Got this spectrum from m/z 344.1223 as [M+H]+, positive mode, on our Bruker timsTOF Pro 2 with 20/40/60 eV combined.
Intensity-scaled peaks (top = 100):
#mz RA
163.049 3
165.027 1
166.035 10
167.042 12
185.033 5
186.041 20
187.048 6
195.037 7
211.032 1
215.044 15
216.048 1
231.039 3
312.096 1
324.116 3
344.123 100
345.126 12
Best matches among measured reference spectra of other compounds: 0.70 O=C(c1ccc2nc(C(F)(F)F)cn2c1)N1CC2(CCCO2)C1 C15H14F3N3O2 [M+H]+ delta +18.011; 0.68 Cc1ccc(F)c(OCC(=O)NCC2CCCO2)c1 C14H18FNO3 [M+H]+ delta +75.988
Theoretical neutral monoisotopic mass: 343.1144
Elemental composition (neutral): C15H16F3N3O3
Write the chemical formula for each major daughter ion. 215.044 C9H6F3N2O+; 186.041 C8H5F3N2+; 185.033 C8H4F3N2+
State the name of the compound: [(2S,4R)-4-methoxy-1-[2-(trifluoromethyl)imidazo[1,2-a]pyridine-6-carbonyl]pyrrolidin-2-yl]methanol
SMILES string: COC1CC(CO)N(C(=O)c2ccc3nc(C(F)(F)F)cn3c2)C1
